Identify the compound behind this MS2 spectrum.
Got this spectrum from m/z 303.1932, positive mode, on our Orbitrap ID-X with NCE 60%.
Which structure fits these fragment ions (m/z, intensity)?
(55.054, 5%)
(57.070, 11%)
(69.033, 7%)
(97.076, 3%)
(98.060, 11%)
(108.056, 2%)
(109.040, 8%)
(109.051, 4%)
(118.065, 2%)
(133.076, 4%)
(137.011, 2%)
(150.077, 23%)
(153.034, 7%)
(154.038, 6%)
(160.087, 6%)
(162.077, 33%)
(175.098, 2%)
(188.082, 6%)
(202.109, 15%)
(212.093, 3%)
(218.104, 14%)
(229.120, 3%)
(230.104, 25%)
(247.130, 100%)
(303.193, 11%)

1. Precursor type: [M+H]+
2. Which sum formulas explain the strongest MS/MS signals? 247.130 C11H15N6O+, 230.104 C11H12N5O+, 202.109 C10H12N5+, 162.077 C7H8N5+, 150.077 C6H8N5+
3. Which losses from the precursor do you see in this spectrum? C4H8 (butene) to 247.130
4. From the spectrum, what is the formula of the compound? C15H22N6O
5. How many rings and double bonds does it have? 8
6. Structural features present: amide, aniline nitrogen, pyrrolidine, pyrimidine
7. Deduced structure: N(C(=O)C1CCN(c2cc(C)nc3ncnn23)C1)C(C)(C)C
